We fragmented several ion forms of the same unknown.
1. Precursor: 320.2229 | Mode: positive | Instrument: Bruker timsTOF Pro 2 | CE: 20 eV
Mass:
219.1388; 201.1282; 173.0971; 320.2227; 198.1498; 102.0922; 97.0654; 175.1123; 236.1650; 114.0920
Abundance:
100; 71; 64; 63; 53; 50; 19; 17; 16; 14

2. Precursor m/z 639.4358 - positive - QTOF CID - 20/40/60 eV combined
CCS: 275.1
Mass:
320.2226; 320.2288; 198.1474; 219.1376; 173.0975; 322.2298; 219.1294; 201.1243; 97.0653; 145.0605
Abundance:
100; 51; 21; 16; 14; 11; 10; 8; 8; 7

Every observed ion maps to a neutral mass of 319.2156 from 320.2229 as [M+H]+, 319.2143 from 639.4358 as [2M+H]+.
Formula	C19H29NO3
Fragments	from the [2M+H]+ precursor, 320.2226 C19H30NO3+; 219.1376 C14H19O2+; 198.1474 C11H20NO2+; 173.0975 C12H13O+; 97.0653 C6H9O+
Smiles	C1(CNC(=O)CC(C)C)(c2ccc(OCC)cc2)CCOCC1
